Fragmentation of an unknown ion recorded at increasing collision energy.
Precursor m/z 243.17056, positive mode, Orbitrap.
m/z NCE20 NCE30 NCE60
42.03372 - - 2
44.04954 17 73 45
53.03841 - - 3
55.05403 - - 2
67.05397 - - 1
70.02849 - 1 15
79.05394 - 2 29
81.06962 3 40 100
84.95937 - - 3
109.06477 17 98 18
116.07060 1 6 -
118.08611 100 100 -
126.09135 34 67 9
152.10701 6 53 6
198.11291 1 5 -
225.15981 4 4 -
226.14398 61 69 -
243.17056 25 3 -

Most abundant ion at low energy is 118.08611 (C5H12NO2+); at high energy it is 81.06962 (C6H9+).
ADDUCT: [M+H]+
FRAGMENTS: 226.14398 C12H20NO3+, 152.10701 C9H14NO+, 126.09135 C7H12NO+, 118.08611 C5H12NO2+, 109.06477 C7H9O+, 81.06962 C6H9+, 79.05394 C6H7+, 70.02849 C3H4NO+
FORMULA: C12H22N2O3
SMILES: CCOC(=O)C(C)NC(=O)C1CCCC1CN
